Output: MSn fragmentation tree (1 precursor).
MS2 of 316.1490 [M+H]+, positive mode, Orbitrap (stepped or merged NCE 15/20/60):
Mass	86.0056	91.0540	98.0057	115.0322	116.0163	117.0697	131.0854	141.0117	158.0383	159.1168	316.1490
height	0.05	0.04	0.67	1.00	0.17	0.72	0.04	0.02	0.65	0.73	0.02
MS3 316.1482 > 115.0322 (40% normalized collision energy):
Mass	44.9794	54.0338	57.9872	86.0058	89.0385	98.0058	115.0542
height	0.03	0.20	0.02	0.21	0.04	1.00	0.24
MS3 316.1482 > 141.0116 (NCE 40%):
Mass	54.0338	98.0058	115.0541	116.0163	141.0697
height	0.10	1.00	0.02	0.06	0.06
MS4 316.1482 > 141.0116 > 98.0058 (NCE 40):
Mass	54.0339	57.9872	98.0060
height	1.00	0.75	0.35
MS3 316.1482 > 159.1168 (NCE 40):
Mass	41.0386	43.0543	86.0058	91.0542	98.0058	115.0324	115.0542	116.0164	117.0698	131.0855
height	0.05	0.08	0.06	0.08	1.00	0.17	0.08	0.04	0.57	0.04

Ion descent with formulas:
C17H22N3OS+ -(C13H15NO)-> C4H7N2S+
C17H22N3OS+ -(C12H17N)-> C5H5N2OS+ -(CHNO)-> C4H4NS+
C17H22N3OS+ -(C5H7N3OS)-> C12H15+
Molecular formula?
C17H21N3OS
Candidate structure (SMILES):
CC1(C)CCC(NC(=O)NCc2nccs2)c2ccccc21
